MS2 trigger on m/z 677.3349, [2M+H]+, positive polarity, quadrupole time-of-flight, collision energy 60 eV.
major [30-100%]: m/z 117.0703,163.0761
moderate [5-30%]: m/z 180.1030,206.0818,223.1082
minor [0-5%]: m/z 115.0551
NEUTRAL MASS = 338.1630
FORMULA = C20H22N2O3
NAME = 1-[2-(2,3-dihydro-1,4-benzodioxin-6-yl)ethyl]-3-(2,3-dihydro-1H-inden-1-yl)urea
SMILES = O=C(NCCc1ccc2c(c1)OCCO2)NC1CCc2ccccc21
